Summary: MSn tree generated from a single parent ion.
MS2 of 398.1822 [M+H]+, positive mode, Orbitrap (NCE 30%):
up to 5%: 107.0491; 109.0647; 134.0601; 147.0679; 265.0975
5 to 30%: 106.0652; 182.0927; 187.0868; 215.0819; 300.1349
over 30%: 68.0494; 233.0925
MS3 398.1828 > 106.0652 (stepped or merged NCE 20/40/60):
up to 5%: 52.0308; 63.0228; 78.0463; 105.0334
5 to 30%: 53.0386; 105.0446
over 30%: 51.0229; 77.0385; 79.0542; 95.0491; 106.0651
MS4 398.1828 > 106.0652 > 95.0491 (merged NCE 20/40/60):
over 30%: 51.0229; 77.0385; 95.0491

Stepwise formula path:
C20H24N5O4+ -(C13H16N4O4)-> C7H8N+
Give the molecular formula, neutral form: C20H23N5O4. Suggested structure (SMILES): CCc1nnc(C2CC(O)CN2C(=O)C2=NN(c3cccc(C)c3)C(=O)CC2)o1.
